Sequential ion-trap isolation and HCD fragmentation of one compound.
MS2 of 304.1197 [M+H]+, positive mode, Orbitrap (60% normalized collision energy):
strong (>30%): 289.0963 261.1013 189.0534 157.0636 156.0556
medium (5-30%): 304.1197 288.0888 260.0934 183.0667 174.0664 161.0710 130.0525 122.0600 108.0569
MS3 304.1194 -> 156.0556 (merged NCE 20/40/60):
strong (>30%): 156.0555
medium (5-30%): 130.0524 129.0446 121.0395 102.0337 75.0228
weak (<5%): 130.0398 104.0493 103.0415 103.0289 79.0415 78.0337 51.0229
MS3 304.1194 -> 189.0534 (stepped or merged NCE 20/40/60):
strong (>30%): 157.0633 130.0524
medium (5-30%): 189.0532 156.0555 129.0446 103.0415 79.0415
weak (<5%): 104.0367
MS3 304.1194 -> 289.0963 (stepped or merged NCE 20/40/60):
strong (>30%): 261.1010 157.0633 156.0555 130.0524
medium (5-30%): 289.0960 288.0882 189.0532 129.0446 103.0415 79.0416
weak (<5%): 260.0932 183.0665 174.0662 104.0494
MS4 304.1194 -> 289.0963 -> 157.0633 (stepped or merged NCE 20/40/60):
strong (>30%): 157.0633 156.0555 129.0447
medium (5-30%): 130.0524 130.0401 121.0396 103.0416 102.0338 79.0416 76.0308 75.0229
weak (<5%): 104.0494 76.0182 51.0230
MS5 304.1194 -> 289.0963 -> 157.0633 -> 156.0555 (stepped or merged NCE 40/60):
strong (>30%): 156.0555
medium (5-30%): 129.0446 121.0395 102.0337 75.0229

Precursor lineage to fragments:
C17H14N5O+ -(CH3)-> C16H11N5O+
Identify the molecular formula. C17H13N5O. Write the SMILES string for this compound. COc1ccc(-c2nc3nccc(-c4ccncc4)n3n2)cc1. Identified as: 2-(4-methoxyphenyl)-7-(pyridin-4-yl)[1,2,4]triazolo[1,5-a]pyrimidine.
